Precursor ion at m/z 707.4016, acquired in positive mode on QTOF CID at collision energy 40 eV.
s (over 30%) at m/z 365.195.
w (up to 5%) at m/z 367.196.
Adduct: [2M+Na]+
Neutral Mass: 342.2056
Formula: C19H26N4O2
Fragments: 365.195 C19H26N4NaO2+
Rdbe: 9
